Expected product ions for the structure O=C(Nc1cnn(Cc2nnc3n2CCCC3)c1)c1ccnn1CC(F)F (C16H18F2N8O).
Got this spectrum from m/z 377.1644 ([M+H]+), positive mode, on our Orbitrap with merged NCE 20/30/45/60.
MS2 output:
Strong (over 30%): 136.0865 [C7H10N3+]. Medium (5 to 30%): 377.1641 [C16H19F2N8O+]; 82.0648; 55.0540 [C4H7+]. Weak (up to 5%): 93.0570; 55.0289.
